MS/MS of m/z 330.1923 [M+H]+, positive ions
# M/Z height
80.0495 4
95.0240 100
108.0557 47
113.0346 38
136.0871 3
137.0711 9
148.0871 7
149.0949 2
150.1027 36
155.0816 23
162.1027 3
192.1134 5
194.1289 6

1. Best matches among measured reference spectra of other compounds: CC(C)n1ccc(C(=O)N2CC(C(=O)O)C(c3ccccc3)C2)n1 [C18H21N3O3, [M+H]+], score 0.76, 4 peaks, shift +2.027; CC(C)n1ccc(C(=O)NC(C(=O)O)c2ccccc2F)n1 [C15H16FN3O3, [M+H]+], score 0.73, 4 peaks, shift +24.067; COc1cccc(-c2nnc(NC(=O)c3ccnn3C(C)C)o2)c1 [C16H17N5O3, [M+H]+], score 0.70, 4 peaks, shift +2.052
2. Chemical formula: C17H23N5O2
3. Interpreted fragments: 150.1027 C8H12N3+, 108.0557 C5H6N3+, 95.0240 C4H3N2O+
4. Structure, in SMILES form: CC(C)n1ccc(C(=O)N(C)c2ccc(N3CCOCC3)nc2)n1
5. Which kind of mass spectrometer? Orbitrap ID-X
6. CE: 60% (normalized)
